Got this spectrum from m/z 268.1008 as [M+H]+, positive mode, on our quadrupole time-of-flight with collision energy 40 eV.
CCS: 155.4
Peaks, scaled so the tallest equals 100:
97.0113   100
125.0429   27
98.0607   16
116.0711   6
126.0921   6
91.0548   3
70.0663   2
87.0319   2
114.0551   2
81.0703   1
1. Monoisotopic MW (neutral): 267.0929
2. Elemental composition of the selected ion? C13H18NO3S+
3. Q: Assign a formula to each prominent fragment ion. 125.0429 C7H9S+; 98.0607 C5H8NO+; 97.0113 C5H5S+
4. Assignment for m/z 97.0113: C5H5S+
5. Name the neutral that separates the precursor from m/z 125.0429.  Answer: C6H9NO3
6. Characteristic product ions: 70.0663 = pyrrolinium (proline/pyrrolidine immonium)
7. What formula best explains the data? C13H17NO3S
8. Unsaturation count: 6
9. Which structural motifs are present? carboxylic acid, amide, pyrrolidine, thiophene
10. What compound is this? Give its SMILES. CC(Cc1cccs1)C(=O)N1CCC(C(=O)O)C1
